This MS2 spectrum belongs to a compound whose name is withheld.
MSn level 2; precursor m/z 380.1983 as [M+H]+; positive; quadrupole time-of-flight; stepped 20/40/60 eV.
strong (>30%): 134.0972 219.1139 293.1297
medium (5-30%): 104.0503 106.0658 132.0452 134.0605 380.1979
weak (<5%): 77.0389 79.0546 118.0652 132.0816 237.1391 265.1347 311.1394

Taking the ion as [M+H]+, the neutral mass is 380.1983 - 1.0073 = 379.1910 Da.
Candidates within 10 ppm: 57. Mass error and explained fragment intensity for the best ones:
C15H25N9OS +2.0 ppm, 99%
C22H25N3O3 +3.8 ppm, 100%
C17H26ClN7O +6.0 ppm, 99%
C16H26N7O2P +6.5 ppm, 100%
Equal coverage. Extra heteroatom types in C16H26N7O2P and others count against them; C22H25N3O3 stands (+3.8 ppm, RDBE 12).
Fragment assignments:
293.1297 C18H17N2O2+, loss of morpholine (C4H9NO)
219.1139 C12H15N2O2+, loss of C10H11NO
134.0972 C9H12N+, loss of C13H14N2O3
132.0452 C8H6NO+, loss of C14H20N2O2
106.0658 C7H8N+, loss of C15H18N2O3
Possible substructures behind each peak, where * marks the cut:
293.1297 *C(=O)c1cccc(NCC(=O)N2c3ccccc3CC2C)c1
219.1139 *CNc1cccc(C(=O)N2CCOCC2)c1
134.0972 *N1c2ccccc2CC1C
106.0658 *CNc1cccc(*)c1
Everything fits CC1Cc2ccccc2N1C(=O)CNc1cccc(C(=O)N2CCOCC2)c1, a C22H25N3O3 molecule.
